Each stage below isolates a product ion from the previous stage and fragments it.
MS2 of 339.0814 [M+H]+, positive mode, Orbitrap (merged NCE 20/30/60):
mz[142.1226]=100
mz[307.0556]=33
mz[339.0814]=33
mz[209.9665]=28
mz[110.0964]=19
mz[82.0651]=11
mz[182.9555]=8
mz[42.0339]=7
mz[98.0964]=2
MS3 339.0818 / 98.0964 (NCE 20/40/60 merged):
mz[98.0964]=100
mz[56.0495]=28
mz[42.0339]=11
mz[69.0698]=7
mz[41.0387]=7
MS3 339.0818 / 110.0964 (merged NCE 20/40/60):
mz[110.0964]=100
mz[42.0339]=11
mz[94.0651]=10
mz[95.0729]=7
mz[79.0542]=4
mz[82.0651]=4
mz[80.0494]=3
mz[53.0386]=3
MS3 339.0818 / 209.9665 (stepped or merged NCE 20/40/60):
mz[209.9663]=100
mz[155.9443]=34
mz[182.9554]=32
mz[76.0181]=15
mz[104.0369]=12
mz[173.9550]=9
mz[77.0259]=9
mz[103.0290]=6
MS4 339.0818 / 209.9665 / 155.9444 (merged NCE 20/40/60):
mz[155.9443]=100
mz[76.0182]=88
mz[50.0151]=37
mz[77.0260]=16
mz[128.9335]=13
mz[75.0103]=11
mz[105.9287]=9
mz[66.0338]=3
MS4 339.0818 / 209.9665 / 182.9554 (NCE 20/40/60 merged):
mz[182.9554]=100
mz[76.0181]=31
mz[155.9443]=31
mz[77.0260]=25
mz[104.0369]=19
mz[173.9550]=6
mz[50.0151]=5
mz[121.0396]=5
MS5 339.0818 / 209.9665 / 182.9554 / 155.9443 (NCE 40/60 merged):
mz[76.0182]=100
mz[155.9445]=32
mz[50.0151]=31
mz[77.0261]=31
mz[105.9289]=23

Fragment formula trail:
C14H20BrN4O+, minus C8H8BrN3O gives C6H12N+
C14H20BrN4O+, minus C7H8BrN3O gives C7H12N+
C14H20BrN4O+, minus C7H15NO gives C7H5BrN3+, minus C2H2N2 gives C5H3BrN+
C14H20BrN4O+, minus C7H15NO gives C7H5BrN3+, minus CHN gives C6H4BrN2+, minus CHN gives C5H3BrN+
Give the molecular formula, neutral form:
C14H19BrN4O
Annotated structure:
COCC1(CNc2ncc(Br)cc2C#N)CCNCC1
